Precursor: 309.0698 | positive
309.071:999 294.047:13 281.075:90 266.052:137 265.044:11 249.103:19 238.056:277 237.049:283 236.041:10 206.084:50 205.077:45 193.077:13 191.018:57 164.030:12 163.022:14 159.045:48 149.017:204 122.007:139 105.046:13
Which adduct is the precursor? [M+H]+. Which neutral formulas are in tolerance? C11H18Cl2N4S (-1.3 ppm), C17H12N2O2S (+1.9 ppm), C9H16N4O4S2 (+4.0 ppm), C10H15ClFN4O2P (+6.5 ppm); 75 CHNOPSFCl formulas within 10 ppm. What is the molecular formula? C17H12N2O2S. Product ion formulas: 281.075 C16H13N2OS+, 266.052 C15H10N2OS+. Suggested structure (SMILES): COc1cccc(C=c2sc3nc4ccccc4n3c2=O)c1. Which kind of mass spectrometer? Bruker timsTOF Pro 2. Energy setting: 20/40/60 eV combined. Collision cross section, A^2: 169.9.
